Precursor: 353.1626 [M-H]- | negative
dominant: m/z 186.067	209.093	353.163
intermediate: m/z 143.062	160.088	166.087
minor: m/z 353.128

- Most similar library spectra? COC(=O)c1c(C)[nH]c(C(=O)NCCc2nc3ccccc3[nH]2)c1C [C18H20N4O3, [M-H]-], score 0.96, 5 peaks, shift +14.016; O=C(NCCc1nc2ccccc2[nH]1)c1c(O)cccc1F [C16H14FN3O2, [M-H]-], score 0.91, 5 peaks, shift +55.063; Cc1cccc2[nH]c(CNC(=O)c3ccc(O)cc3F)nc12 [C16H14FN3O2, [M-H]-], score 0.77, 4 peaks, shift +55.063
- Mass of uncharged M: 354.1692
- Based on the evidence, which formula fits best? C19H22N4O3
- Precursor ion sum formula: C19H21N4O3-
- Peak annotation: 209.093 C10H13N2O3-; 186.067 C10H8N3O-; 166.087 C9H12NO2-; 160.088 C9H10N3-; 143.062 C9H7N2-
- Which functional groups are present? ester, amide, benzene ring, imidazole
- Library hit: ethyl 5-{[2-(1H-1,3-benzodiazol-2-yl)ethyl]carbamoyl}-2,4-dimethyl-1H-pyrrole-3-carboxylate
- Annotation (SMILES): CCOC(=O)c1c(C)[nH]c(C(=O)NCCc2nc3ccccc3[nH]2)c1C
- Instrument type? Bruker timsTOF Pro 2
- Collision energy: 20 eV
- Collision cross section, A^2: 189.1
